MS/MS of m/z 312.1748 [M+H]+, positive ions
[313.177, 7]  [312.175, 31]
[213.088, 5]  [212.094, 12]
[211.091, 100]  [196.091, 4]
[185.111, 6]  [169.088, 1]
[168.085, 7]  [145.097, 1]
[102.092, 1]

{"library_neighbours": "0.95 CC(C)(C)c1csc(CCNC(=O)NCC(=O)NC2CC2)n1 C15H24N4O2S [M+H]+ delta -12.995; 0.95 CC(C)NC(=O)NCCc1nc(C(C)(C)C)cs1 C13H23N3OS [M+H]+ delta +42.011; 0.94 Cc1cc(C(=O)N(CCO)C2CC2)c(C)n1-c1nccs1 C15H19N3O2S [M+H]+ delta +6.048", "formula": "C15H25N3O2S", "fragments": "211.091 C10H15N2OS+, 185.111 C9H17N2S+, 168.085 C9H14NS+", "smiles": "CC(C)(C)c1csc(CCNC(=O)NCC2CCOC2)n1", "instrument": "Bruker timsTOF Pro 2", "collision_energy": "20 eV", "ccs": "176.3"}
